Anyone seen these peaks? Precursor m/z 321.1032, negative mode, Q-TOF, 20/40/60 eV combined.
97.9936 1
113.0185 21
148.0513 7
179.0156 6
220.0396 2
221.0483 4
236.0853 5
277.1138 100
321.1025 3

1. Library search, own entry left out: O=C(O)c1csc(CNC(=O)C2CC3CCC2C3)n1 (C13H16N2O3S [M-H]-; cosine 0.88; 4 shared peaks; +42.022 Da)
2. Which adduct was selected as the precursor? [M-H]-
3. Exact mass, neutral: 322.1100
4. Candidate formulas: C14H16ClFN6 (-1.3 ppm), C14H18N4O3S (+1.6 ppm), C13H20ClFN2O4 (+2.8 ppm), C12H17F3N4OS (+9.2 ppm), C14H23FO3S2 (+10.0 ppm); 62 CHNOPSFCl formulas within 10 ppm
5. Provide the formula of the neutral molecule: C14H18N4O3S
6. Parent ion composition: C14H17N4O3S-
7. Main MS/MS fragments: 277.1138 C13H17N4OS-, 113.0185 C4H5N2S-
8. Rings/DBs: 8
9. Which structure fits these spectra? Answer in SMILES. Cc1cc(C(=O)NCc2nc(C(=O)O)cs2)nn1C(C)(C)C
